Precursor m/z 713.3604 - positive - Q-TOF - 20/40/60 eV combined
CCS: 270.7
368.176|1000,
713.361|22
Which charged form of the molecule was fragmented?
[2M+Na]+
Top-ranked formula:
C19H24FN3O2
